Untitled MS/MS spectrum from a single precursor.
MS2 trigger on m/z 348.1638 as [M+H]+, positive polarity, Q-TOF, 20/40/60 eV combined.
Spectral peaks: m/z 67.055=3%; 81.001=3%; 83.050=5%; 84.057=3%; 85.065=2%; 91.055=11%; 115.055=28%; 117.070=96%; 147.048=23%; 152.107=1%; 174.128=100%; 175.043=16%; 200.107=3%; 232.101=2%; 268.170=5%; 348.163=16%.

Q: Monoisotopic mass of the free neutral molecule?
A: 347.1555
Q: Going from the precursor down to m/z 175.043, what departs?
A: C12H15N
Q: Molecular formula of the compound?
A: C19H25NO3S
Q: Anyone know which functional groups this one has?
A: amide; benzene ring
Q: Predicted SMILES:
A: CS(=O)(=O)CC1(CC(=O)N(C2CC2)C2Cc3ccccc3C2)CC1
